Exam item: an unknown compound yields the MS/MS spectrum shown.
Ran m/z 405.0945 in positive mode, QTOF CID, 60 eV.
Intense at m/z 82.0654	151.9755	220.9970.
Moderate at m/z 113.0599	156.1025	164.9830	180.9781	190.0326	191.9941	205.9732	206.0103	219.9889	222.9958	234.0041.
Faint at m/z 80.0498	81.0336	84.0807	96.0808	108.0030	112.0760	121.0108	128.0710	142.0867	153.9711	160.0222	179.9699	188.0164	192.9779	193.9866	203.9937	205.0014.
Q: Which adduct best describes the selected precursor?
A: [M+H]+
Q: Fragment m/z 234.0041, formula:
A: C11H8NOS2+
Q: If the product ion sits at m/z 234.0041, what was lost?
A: C8H13NO3
Q: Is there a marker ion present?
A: 84.0807 = tetrahydropyridinium (piperidine type)
Q: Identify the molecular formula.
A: C19H20N2O4S2
Q: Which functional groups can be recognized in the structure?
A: ester, amide, methoxy, benzene ring, piperidine, thiophene, thiazole
Q: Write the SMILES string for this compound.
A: COC(=O)C1CCN(C(=O)COc2cc3sc(C)nc3c3sccc23)CC1
